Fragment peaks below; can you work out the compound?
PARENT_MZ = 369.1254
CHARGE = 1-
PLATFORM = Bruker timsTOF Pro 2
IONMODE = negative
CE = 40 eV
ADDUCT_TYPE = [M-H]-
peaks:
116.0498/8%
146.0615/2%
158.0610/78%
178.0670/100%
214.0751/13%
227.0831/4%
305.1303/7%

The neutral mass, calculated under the [M-H]- assumption, is 369.1254 + 1.0073 = 370.1327 Da.
105 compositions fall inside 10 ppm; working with C20H19FN2O4 (-0.6 ppm; RDBE 12).
Reading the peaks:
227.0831 C13H11N2O2-, loss of C7H7FO2
214.0751 C12H10N2O2-, loss of C8H8FO2
178.0670 C10H9FNO-, loss of C10H9NO3
158.0610 C10H8NO-, loss of C10H10FNO3
116.0498 C8H6N-, loss of C12H12FNO4
Each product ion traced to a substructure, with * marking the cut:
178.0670 *c1cc(N2CCCC2=O)ccc1F
158.0610 *c1ccc(N2CCCC2=O)cc1*
116.0498 *NC(*)Cc1ccccc1
The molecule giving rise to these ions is O=C(NC(Cc1ccccc1)C(=O)O)c1cc(N2CCCC2=O)ccc1F (C20H19FN2O4).
